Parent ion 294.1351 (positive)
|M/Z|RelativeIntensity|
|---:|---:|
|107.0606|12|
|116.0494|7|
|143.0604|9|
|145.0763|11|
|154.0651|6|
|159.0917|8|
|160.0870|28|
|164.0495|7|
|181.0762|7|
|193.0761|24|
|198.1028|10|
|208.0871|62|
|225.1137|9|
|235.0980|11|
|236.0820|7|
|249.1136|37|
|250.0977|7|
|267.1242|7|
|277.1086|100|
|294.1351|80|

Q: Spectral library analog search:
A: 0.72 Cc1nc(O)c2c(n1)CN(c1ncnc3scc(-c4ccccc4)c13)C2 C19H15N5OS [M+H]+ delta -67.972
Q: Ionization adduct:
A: [M+H]+
Q: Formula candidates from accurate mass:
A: C16H15N5O (+0.6 ppm), C10H20ClF4N3 (-1.2 ppm), C8H19N7O3S (+2.8 ppm), C13H16FN5O2 (-3.3 ppm), C11H15F4N5 (+5.0 ppm); 10 CHNOPSFCl formulas within 5 ppm
Q: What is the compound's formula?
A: C16H15N5O
Q: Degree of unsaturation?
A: 12
Q: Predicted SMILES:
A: Cc1ccc2ncnc(N3Cc4nc(C)[nH]c(=O)c4C3)c2c1
Q: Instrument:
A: Orbitrap ID-X, MSn scans merged into one pseudo-MS2
Q: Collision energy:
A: merged NCE 20/40/45/60
